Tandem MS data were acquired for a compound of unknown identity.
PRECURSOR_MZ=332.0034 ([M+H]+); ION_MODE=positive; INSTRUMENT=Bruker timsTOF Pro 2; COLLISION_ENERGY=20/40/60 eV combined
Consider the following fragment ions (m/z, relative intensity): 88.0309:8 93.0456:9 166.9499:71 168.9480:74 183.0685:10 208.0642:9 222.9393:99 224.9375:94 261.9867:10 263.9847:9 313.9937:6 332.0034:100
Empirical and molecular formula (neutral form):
C14H10BrN3O2
Groups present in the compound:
amide, benzene ring, furan, pyrimidine, aryl bromide
What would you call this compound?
5-bromo-N-[(pyrimidin-5-yl)methyl]-1-benzofuran-2-carboxamide
Assigned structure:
O=C(NCc1cncnc1)c1cc2cc(Br)ccc2o1
